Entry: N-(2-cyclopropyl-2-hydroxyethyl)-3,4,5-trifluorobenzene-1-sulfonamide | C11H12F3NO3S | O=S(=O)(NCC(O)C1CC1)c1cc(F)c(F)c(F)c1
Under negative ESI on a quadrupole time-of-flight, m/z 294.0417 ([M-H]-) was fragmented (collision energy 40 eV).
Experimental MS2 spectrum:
77.9656|2 = NO2S-
106.0099|2
111.0057|20 = C6HF2-
131.0117|100 = C6H2F3-
146.0226|53
147.0070|15
194.9734|22 = C6H2F3O2S-
209.9848|79 = C6H3F3NO2S-
